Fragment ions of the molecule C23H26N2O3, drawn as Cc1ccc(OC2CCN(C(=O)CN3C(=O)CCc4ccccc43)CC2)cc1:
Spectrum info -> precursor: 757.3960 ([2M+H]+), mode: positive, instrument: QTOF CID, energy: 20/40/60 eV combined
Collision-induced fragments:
160.0767|100 [C10H10NO+]
379.2017|95 [C23H27N2O3+]
188.0712|57 [C11H10NO2+]
192.1391|28 [C12H18NO+]
132.0822|11 [C9H10N+]
363.1701|7 [C22H23N2O3+]
CCS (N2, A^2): 276.2
